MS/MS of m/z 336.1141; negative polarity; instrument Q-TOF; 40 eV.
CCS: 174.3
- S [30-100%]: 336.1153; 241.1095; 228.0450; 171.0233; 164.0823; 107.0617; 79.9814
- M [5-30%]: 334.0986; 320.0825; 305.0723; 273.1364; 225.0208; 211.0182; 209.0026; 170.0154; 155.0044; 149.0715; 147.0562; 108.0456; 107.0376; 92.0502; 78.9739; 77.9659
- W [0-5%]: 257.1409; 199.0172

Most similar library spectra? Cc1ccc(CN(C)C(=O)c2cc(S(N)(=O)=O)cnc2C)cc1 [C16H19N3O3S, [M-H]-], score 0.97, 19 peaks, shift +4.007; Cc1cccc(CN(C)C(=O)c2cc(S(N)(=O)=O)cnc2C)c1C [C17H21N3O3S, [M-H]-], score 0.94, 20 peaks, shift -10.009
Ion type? [M-H]-
Give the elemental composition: C14H19N5O3S
Assigned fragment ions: 241.1095 C13H13N4O-; 228.0450 C8H10N3O3S-; 171.0233 C6H7N2O2S-; 107.0617 C6H7N2-; 79.9814 H2NO2S-
Report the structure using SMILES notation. CCn1cc(CN(C)C(=O)c2cc(S(N)(=O)=O)cnc2C)cn1
